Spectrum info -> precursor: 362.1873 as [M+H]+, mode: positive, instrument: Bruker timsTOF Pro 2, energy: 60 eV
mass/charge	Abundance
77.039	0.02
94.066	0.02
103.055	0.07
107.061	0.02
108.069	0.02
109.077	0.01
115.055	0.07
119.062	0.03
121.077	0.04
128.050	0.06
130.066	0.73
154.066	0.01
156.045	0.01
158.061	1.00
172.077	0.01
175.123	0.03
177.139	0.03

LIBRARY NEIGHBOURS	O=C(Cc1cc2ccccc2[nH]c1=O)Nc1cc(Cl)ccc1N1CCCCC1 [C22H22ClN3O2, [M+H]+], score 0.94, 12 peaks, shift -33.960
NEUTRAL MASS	361.1790
FORMULA	C22H23N3O2
RDBE	13
SMILES	O=C(Cc1cc2ccccc2[nH]c1=O)Nc1ccccc1N1CCCCC1
